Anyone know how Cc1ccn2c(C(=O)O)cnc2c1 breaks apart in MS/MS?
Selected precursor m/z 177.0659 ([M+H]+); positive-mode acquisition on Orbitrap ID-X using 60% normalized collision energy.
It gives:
65.0386 838
92.0496 459
104.0496 72
110.0603 999
118.0529 175 C7H6N2+
131.0607 112 C8H7N2+
132.0686 289 C8H8N2+
133.0764 636 C8H9N2+
